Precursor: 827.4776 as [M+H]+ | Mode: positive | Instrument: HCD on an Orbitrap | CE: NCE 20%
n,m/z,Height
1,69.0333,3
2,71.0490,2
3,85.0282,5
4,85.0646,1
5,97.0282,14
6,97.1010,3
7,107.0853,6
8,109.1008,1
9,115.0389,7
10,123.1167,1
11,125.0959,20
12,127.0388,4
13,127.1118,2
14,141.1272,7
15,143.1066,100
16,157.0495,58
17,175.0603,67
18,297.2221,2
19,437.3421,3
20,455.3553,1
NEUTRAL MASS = 826.4715
FORMULA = C43H70O15
CLASS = Lipids and lipid-like molecules > Steroids and steroid derivatives > Steroidal glycosides
NAME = Astragaloside II
SMILES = CC(=O)OC1C(OC2CCC34CC35CCC3(C)C(C6(C)CCC(C(C)(C)O)O6)C(O)CC3(C)C5CC(OC3OC(CO)C(O)C(O)C3O)C4C2(C)C)OCC(O)C1O
